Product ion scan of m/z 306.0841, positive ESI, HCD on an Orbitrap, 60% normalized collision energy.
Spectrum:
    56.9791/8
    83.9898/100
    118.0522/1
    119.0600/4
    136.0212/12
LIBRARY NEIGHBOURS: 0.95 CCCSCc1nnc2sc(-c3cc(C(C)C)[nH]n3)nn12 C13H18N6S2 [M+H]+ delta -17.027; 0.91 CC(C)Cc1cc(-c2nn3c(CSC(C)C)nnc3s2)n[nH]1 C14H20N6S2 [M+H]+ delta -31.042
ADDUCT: [M+H]+
CANDIDATE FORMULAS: C13H15N5S2 (-0.2 ppm), C12H17ClFN3OS (+1.1 ppm), C9H12FN5O6 (-1.1 ppm); 29 CHNOPSFCl formulas within 5 ppm
FORMULA: C13H15N5S2
SMILES: CCCSCc1nnc2sc(-c3ccc(C)nc3)nn12
